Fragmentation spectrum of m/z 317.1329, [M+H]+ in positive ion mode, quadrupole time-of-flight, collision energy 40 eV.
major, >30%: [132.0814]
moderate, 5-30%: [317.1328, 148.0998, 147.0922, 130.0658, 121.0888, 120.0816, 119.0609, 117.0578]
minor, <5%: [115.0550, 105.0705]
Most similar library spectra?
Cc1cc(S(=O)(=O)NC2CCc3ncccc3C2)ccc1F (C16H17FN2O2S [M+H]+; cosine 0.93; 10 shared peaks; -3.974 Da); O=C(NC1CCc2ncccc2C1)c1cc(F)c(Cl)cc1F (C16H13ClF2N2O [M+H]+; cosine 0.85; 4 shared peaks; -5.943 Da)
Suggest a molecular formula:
C17H20N2O2S
Which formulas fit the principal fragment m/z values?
132.0814 C9H10N+, 130.0658 C9H8N+, 117.0578 C8H7N+
Structure, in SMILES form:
c1ccc2c(n1)CCC(NS(=O)(=O)c1cccc(CC)c1)C2
